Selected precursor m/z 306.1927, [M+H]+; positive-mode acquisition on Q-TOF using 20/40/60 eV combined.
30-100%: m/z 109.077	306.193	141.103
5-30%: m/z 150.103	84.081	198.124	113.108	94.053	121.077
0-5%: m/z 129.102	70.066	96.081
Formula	C15H23N5O2
Groups	amide, lactam, tertiary amine, imidazole
Smiles	Cn1cnc2c1CCN(CC(=O)NC1CCCCNC1=O)C2
